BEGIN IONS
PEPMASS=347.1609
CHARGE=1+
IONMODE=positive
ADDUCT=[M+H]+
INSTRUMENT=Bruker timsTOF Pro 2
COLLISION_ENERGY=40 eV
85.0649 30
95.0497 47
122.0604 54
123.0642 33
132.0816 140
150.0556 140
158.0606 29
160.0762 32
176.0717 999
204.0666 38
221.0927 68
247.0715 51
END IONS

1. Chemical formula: C18H22N2O5
2. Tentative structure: COC1(CC(=O)NC2CCc3cc(C(=O)O)ccc3NC2=O)CCC1
